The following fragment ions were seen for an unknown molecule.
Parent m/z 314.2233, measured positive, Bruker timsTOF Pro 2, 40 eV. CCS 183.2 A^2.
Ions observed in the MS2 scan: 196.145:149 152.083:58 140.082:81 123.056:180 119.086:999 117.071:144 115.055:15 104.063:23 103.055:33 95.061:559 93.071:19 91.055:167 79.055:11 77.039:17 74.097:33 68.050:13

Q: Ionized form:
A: [M+H]+
Q: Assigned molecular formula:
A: C19H27N3O
Q: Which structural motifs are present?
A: amide, benzene ring, pyrazole
Q: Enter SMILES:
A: Cc1ccccc1C(C)N(CC(C)C)C(=O)Cc1cnn(C)c1
